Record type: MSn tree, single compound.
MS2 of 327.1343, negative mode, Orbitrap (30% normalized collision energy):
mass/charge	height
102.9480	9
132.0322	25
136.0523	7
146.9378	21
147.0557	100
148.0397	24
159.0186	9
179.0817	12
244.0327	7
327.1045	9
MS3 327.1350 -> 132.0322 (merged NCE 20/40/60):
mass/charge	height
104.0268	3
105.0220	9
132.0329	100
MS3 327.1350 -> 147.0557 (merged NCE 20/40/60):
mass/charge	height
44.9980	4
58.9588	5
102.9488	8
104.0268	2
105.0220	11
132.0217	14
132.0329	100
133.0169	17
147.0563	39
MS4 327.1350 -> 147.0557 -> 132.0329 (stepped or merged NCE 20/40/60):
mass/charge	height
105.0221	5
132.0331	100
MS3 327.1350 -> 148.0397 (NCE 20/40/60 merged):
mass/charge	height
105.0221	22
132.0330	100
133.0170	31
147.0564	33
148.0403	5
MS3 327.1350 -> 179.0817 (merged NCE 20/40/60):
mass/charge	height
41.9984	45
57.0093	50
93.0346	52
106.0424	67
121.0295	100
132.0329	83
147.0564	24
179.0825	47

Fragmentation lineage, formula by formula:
C18H19N2O4- -(C10H12O3)-> C8H7N2O- -(CH3)-> C7H4N2O-
C18H19N2O4- -(C10H13NO2)-> C8H6NO2-
C18H19N2O4- -(C9H8O2)-> C9H11N2O2-
Which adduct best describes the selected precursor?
[M-H]-
Based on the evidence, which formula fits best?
C18H20N2O4
Output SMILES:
COc1ccc(CC(=O)NN=Cc2cccc(OC)c2OC)cc1
